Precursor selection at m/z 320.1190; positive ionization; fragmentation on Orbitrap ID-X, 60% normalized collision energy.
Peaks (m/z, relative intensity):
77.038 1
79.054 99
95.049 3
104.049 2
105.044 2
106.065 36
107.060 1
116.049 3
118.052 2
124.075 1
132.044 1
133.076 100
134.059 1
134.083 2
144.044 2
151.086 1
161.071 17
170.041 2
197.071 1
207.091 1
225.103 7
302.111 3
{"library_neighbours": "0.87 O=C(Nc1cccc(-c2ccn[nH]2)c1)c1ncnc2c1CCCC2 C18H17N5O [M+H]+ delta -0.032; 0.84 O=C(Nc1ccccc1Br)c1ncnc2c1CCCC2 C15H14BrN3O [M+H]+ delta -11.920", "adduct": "[M+H]+", "formula": "C16H15F2N3O2", "smiles": "O=C(Nc1cccc(OC(F)F)c1)c1ncnc2c1CCCC2"}
